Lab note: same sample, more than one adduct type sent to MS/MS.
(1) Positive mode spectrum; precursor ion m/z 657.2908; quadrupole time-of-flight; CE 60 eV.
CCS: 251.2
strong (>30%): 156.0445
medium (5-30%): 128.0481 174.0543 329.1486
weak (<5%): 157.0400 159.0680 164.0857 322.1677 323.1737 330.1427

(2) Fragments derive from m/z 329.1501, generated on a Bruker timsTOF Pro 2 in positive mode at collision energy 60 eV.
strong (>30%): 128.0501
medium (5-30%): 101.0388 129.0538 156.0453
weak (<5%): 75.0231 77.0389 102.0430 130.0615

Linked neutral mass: 328.1418 from 657.2908 as [2M+H]+; 328.1428 from 329.1501 as [M+H]+
Q: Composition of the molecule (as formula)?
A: C18H20N2O4
Q: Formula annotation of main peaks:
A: from the [M+H]+ precursor, 156.0453 C10H6NO+, 128.0501 C9H6N+, 77.0389 C6H5+
Q: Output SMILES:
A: O=C(O)CCN(CC1CCCO1)C(=O)c1cncc2ccccc12
Q: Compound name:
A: 3-[1-(isoquinolin-4-yl)-N-[(oxolan-2-yl)methyl]formamido]propanoic acid
